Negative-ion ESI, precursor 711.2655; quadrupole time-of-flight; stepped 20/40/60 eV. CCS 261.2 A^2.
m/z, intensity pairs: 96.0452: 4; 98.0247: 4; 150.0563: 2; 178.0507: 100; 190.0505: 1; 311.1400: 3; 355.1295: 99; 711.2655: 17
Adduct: [2M-H]-
Neutral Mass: 356.1372
Formula: C19H20N2O5
Fragments: 355.1295 C19H19N2O5-; 178.0507 C9H8NO3-; 98.0247 C4H4NO2-
Rdbe: 11
Smiles: c1(N2CC(C(=O)NCc3ccc(C(=O)O)o3)CC2=O)cccc(C)c1C
